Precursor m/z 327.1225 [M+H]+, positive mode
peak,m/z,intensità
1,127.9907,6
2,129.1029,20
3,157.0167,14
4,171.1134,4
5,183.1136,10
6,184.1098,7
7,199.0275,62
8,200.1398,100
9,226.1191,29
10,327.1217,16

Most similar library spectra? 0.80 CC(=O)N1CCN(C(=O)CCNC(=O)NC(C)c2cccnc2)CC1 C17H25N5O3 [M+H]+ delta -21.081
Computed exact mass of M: 326.1146
Formula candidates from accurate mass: C9H16F2N6O5 (+0.6 ppm), C14H19ClN4O3 (+2.0 ppm), C14H19ClF4N2 (-6.3 ppm), C14H22Cl2F2N2 (+7.4 ppm), C8H17F2N8O2P (-8.6 ppm); 61 CHNOPSFCl formulas within 10 ppm
Neutral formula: C14H19ClN4O3
Assign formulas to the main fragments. 226.1191 C10H16N3O3+, 200.1398 C9H18N3O2+, 199.0275 C8H8ClN2O2+, 184.1098 C8H14N3O2+, 183.1136 C9H15N2O2+, 157.0167 C6H6ClN2O+, 129.1029 C6H13N2O+, 127.9907 C5H3ClNO+
Assigned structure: CC(=O)N1CCN(C(=O)CCNC(=O)c2cc(Cl)c[nH]2)CC1
MS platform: Bruker timsTOF Pro 2
CE: 20 eV
Collision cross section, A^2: 179.8
